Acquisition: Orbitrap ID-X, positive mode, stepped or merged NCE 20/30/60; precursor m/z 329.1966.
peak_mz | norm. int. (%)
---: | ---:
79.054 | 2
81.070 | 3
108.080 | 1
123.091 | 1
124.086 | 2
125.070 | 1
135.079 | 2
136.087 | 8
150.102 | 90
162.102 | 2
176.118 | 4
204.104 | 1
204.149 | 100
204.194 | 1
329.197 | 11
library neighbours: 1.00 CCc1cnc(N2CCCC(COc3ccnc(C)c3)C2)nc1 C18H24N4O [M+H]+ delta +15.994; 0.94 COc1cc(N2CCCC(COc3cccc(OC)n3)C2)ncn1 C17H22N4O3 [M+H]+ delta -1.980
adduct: [M+H]+
candidate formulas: C18H24N4O2 (-1.8 ppm), C10H26ClFN8O (-2.7 ppm), C11H29FN6S2 (+4.3 ppm), C12H30Cl2N6 (-4.8 ppm), C12H29ClN4O4 (+4.8 ppm); 17 CHNOPSFCl formulas within 5 ppm
formula: C18H24N4O2
precursor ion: C18H25N4O2+
fragments: 204.149 C12H18N3+; 150.102 C8H12N3+; 136.087 C7H10N3+
smiles: CCc1cnc(N2CCCC(COc3cccc(OC)n3)C2)nc1
